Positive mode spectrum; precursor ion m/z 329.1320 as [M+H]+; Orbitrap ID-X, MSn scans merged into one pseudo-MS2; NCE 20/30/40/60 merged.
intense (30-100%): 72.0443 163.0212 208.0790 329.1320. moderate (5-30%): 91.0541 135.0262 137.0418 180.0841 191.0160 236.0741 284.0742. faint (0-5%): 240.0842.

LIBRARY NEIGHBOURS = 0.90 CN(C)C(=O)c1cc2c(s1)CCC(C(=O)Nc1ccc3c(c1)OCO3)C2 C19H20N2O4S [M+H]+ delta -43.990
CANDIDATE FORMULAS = C18H20N2O2S (+0.5 ppm), C14H23ClF2O4 (-1.7 ppm), C17H22ClFO3 (+1.7 ppm); 29 CHNOPSFCl formulas within 5 ppm
FORMULA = C18H20N2O2S
FRAGMENTS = 208.0790 C11H14NOS+, 163.0212 C9H7OS+, 72.0443 C3H6NO+
SMILES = N(C(=O)C1CCc2sc(C(=O)N(C)C)cc2C1)c1ccccc1
NAME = N2,N2-DIMETHYL-N5-PHENYL-4,5,6,7-TETRAHYDRO-1-BENZOTHIOPHENE-2,5-DICARBOXAMIDE
